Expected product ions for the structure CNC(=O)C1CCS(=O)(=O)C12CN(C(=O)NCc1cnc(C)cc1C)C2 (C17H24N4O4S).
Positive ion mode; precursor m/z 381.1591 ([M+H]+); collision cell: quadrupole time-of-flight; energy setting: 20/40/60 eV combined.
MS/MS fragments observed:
381.160, int 100 (C17H25N4O4S+)
163.087, int 67 (C9H11N2O+)
120.081, int 64 (C8H10N+)
219.081, int 12
122.061, int 8 (C7H8NO+)
108.045, int 6 (C6H6NO+)
123.068, int 4
153.103, int 4 (C8H13N2O+)
137.084, int 4
202.054, int 4 (C8H12NO3S+)
136.076, int 4 (C8H10NO+)
77.039, int 4 (C6H5+)
154.111, int 3 (C8H14N2O+)
91.055, int 3 (C7H7+)
94.066, int 3 (C6H8N+)
93.070, int 3
Ion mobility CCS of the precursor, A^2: 185.2
